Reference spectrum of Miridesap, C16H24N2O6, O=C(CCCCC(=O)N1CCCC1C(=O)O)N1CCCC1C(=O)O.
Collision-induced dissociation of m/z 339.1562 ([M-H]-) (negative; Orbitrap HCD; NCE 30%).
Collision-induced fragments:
strong (>30%): 114.0557 [C5H8NO2-] 180.1025 [C10H14NO2-] 339.1548 [C16H23N2O6-]
medium (5-30%): 162.0921 [C10H12NO-] 224.0921 [C11H14NO4-]
